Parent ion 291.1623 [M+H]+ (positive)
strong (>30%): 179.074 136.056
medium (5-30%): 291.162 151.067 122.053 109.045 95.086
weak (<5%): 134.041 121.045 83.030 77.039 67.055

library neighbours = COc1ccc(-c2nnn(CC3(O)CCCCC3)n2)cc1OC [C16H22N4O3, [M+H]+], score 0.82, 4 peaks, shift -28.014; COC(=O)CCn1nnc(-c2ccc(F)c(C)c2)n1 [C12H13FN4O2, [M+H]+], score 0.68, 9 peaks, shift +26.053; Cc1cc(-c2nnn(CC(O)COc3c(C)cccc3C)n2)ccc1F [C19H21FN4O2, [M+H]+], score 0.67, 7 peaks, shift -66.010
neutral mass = 290.1543
formula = C15H19FN4O
groups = alcohol; benzene ring; aryl fluoride
smiles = c1c(-c2nnn(CC3(O)CCCCC3)n2)ccc(F)c1C
instrument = Bruker timsTOF Pro 2
collision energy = stepped 20/40/60 eV
ccs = 171.4
